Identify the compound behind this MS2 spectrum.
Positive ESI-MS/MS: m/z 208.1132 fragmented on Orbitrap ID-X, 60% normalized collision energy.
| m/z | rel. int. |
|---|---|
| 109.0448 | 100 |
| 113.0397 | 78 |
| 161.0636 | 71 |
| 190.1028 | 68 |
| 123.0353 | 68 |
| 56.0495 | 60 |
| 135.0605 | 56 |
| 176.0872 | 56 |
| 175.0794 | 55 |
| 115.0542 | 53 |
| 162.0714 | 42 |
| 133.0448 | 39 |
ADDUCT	[M+H]+
NEUTRAL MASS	207.1059
PRECURSOR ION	C12H15FNO+
FRAGMENTS	190.1028 C12H13FN+; 176.0872 C11H11FN+; 175.0794 C11H10FN+; 161.0636 C10H8FN+; 135.0605 C9H8F+; 115.0542 C9H7+; 109.0448 C7H6F+; 56.0495 C3H6N+
NEUTRAL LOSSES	H2O (water) to 190.1028
DIAGNOSTIC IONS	109.0448 = fluorobenzyl
FORMULA	C12H14FNO
RDBE	6
GROUPS	benzene ring; aryl fluoride
SMILES	CCC(=NO)C(C)=Cc1ccc(F)cc1
